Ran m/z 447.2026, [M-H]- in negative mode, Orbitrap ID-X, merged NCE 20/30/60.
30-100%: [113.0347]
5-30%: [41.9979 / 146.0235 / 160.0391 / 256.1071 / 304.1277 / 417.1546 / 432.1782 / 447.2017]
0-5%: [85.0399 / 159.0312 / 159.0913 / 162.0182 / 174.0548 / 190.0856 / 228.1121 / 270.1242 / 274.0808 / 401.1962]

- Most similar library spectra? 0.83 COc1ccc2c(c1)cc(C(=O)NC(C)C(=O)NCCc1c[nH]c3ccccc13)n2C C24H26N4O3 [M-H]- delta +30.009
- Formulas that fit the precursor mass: C17H32N6O6S (-1.2 ppm), C25H28N4O4 (-2.6 ppm), C15H31F3N6O4S (+4.3 ppm); 83 CHNOPSFCl formulas within 5 ppm
- State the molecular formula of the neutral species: C25H28N4O4
- Exercise: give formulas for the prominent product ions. 432.1782 C24H24N4O4-; 417.1546 C23H21N4O4-; 304.1277 C15H18N3O4-; 256.1071 C14H14N3O2-; 159.0913 C10H11N2-; 113.0347 C4H5N2O2-; 41.9979 CNO-
- Signature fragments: 41.9979 = cyanate
- To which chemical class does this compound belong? Organic acids and derivatives / Carboxylic acids and derivatives
- Which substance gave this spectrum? N-((2S)-1-((2-(1H-indol-3-yl)ethyl)amino)-1-oxopropan-2-yl)-4,7-dimethoxy-1-methyl-1H-indole-2-carboxamide
- Write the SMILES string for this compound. C(CNC(=O)C(C)NC(=O)c1cc2c(OC)ccc(OC)c2n1C)c1c[nH]c2ccccc12
